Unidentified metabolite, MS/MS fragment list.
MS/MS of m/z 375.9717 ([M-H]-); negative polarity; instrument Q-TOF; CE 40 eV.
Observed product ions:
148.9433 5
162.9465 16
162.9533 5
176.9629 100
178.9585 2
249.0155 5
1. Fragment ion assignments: 176.9629 C5H3Cl2N2O-, 162.9465 C4HCl2N2O-
2. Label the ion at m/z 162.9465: C4HCl2N2O-
3. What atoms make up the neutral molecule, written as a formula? C13H7Cl2F2N3O4
4. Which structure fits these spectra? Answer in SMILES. O=C(Cn1ncc(Cl)c(Cl)c1=O)Nc1ccc2c(c1)OC(F)(F)O2
